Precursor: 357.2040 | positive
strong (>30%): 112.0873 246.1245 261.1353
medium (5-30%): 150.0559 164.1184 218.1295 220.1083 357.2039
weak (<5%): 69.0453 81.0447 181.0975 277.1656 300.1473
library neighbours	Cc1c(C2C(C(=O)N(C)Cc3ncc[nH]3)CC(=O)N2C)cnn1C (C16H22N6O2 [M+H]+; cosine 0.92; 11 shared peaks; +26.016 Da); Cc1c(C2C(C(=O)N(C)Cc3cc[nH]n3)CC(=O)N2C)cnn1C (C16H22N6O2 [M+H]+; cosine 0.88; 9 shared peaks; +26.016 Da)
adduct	[M+H]+
formula	C18H24N6O2
rdbe	10
smiles	Cc1c(C2C(C(=O)N(C)Cc3ncc[nH]3)CC(=O)N2C2CC2)cnn1C
instrument	Bruker timsTOF Pro 2
collision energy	20 eV
ccs	187.9
